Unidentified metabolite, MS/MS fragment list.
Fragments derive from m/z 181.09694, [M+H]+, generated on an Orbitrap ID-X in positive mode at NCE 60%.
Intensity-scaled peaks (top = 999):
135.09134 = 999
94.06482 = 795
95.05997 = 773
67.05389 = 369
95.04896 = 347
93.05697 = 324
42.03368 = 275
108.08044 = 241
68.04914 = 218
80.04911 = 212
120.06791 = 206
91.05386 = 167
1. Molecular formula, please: C9H12N2O2
2. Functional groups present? carboxylic acid, pyrazole
3. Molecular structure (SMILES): Cn1ncc2c1CC(C(=O)O)CC2
